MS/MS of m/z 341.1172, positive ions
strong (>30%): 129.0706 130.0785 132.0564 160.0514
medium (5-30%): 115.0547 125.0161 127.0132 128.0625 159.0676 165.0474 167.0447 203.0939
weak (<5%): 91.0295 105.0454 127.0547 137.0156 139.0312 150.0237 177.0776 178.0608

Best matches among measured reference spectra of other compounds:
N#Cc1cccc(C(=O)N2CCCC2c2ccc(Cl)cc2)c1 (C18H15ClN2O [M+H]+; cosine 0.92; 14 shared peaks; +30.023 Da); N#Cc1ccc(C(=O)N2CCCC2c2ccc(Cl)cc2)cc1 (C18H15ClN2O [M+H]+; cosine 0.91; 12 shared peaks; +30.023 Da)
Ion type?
[M+H]+
So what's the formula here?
C18H17ClN4O
Any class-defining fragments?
125.0161 = chlorobenzyl
Which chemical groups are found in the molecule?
amide; benzene ring; pyridine; imidazole; aryl chloride
Suggested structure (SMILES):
Cc1nc2nccc(C(=O)NC3CC(c4ccc(Cl)cc4)C3)c2[nH]1
MS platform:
Bruker timsTOF Pro 2
Collision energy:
40 eV
CCS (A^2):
193.4
